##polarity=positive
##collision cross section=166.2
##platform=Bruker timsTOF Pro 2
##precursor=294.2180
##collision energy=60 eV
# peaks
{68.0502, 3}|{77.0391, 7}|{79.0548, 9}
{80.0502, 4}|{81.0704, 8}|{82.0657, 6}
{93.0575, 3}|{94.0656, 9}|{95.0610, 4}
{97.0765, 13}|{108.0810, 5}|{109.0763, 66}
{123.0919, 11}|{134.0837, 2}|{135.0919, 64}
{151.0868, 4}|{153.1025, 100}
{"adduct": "[M+H]+", "formula": "C16H27N3O2", "smiles": "C1CCC(CN2CCOC(Cn3nc(C)cc3C)C2)OC1"}
